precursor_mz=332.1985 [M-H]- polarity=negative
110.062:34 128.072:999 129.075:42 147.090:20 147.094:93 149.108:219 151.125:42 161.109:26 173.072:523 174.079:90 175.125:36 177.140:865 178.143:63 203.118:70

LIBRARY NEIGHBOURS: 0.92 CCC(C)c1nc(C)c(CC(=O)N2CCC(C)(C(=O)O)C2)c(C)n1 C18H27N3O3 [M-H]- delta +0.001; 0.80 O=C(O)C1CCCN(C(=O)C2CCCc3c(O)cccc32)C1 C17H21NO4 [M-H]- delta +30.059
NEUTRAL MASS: 333.2052
CANDIDATE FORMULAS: C18H27N3O3 (+1.6 ppm), C13H27F4N3O2 (+5.5 ppm), C15H28F5NO (-10.0 ppm); 18 CHNOPSFCl formulas within 10 ppm
FORMULA: C18H27N3O3
FRAGMENTS: 177.140 C11H17N2-, 173.072 C10H9N2O-, 128.072 C6H10NO2-
SMILES: CCC(C)c1nc(C)c(CC(=O)NC2CCC(C(=O)O)C2)c(C)n1
INSTRUMENT: Bruker timsTOF Pro 2
COLLISION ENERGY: 60 eV
CCS: 190.4
